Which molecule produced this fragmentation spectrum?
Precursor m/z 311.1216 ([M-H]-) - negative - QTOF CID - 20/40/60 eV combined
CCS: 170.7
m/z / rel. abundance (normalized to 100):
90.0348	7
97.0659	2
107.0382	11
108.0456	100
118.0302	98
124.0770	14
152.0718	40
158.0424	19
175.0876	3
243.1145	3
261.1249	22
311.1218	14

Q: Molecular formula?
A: C15H18F2N2O3
Q: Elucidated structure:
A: O=C(CCCNC(=O)C1CC1)Nc1ccccc1OC(F)F
